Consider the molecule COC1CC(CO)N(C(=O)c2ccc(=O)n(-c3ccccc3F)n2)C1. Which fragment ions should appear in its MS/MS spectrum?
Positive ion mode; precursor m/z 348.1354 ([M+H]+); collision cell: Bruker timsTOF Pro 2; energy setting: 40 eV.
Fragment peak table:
over 30%: 123.036 / 133.046 / 217.042 [C11H6FN2O2+] / 189.047 [C10H6FN2O+] / 95.030 [C6H4F+]
5 to 30%: 82.066 [C5H8N+] / 114.092 [C6H12NO+] / 330.126 [C17H17FN3O3+] / 161.051 [C9H6FN2+]
up to 5%: 80.050 / 111.025 / 83.030 / 298.097 [C16H13FN3O2+] / 97.066 [C6H9O+] / 126.056 / 75.024 / 272.083 [C14H11FN3O2+] / 235.052
